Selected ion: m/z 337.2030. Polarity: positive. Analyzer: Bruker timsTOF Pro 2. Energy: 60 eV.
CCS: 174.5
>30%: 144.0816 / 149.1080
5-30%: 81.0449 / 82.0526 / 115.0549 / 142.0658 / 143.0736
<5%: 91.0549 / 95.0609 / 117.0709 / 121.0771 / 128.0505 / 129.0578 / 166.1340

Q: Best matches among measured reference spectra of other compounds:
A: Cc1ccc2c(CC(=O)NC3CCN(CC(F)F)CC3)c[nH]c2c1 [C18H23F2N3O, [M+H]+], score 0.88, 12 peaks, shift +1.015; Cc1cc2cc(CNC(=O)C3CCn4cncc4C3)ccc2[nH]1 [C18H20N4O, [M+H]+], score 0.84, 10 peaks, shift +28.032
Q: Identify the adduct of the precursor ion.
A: [M+H]+
Q: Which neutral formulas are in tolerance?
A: C20H24N4O (+2.1 ppm), C12H28N6O3S (+4.1 ppm), C17H28N4OS (-7.9 ppm); 25 CHNOPSFCl formulas within 10 ppm
Q: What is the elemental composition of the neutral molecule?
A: C20H24N4O
Q: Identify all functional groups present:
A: amide, benzene ring, indole, piperidine, imidazole
Q: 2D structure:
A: Cc1cccc2c(CC(=O)N3CCC(Cc4ncc[nH]4)CC3)c[nH]c12
